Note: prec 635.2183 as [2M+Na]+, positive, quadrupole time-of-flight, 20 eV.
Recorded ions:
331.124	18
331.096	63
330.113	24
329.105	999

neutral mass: 306.1150
formula: C14H18N4O2S
